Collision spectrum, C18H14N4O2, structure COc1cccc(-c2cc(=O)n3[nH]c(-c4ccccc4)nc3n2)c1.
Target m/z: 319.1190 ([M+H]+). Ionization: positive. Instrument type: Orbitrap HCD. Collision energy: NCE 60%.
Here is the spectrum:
277.109, 1.00 <C16H13N4O+>; 144.056, 0.22; 116.049, 0.19; 133.065, 0.16; 234.090, 0.11; 176.071, 0.11; 95.049, 0.10 <C6H7O+>; 187.062, 0.07; 262.085, 0.07; 145.039, 0.06; 134.060, 0.05; 276.101, 0.05; 159.044, 0.05; 125.059, 0.05; 105.045, 0.04; 135.044, 0.04; 118.041, 0.03; 186.066, 0.03; 104.049, 0.03
